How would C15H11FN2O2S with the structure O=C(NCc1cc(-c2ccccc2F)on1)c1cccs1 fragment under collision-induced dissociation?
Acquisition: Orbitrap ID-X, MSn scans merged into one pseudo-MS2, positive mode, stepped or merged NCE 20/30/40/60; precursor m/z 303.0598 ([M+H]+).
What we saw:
+++ [>30%]: m/z 110.9899 [C5H3OS+]
++ [5-30%]: m/z 82.9949 [C4H3S+], 285.0499 [C15H10FN2OS+], 303.0606 [C15H12FN2O2S+]
+ [<5%]: m/z 123.0240, 140.0163 [C6H6NOS+], 194.0615
